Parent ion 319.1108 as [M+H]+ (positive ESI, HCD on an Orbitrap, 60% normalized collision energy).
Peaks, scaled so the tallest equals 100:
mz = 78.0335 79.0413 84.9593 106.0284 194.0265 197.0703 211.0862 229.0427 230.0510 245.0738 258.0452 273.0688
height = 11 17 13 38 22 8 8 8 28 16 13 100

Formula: C16H18N2O3S. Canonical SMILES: CCOC(=O)c1c(NC(=O)c2cccnc2)sc(C)c1CC. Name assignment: GNF-Pf-1575.
